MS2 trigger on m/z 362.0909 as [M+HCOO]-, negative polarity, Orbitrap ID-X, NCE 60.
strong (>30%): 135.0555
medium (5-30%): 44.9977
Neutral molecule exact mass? 317.0931. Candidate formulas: C13H20Cl2F3N (+0.7 ppm), C11H21F2NO3S2 (-1.2 ppm), C16H16ClN3O2 (-1.3 ppm), C12H14F3N5S (+1.6 ppm), C12H17FN3O4P (-4.3 ppm); 24 CHNOPSFCl formulas within 5 ppm. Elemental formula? C16H16ClN3O2. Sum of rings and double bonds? 10. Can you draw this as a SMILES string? O=C(NCCn1cnc(C2CC2)cc1=O)c1ccc(Cl)cc1.
